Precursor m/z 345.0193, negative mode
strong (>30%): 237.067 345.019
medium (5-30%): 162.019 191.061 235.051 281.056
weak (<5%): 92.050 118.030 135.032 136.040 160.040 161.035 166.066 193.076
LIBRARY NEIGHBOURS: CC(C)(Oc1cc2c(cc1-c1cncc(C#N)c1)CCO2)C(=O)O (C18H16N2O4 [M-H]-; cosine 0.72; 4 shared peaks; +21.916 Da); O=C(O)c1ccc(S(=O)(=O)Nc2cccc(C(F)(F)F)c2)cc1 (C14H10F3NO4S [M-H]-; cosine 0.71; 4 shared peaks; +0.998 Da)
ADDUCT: [M-H]-
CANDIDATE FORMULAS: C8H16ClN4O5PS (-0.5 ppm), C15H10N2O6S (+1.8 ppm), C13H12F6S2 (-5.4 ppm), C14H13Cl2FN2O3 (-6.2 ppm); 138 CHNOPSFCl formulas within 10 ppm
FORMULA: C15H10N2O6S
GROUPS: carboxylic acid; imide; aniline nitrogen; sulfonamide; benzene ring
SMILES: O=C(O)c1ccc(NS(=O)(=O)c2ccc3c(c2)C(=O)NC3=O)cc1
NAME: 4-(1,3-dioxo-2,3-dihydro-1H-isoindole-5-sulfonamido)benzoic acid
INSTRUMENT: Bruker timsTOF Pro 2
COLLISION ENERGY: 20/40/60 eV combined
CCS: 175.1
